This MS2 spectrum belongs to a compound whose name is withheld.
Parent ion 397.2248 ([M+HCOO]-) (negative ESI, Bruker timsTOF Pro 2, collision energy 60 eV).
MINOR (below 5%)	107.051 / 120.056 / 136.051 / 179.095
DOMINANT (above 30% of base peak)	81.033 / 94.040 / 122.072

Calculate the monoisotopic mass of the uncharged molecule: 352.2263
Formula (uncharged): C21H28N4O
Assigned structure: Cc1ccc(C2(CNC(=O)C3CCc4nncn4C3)CCCC2)c(C)c1
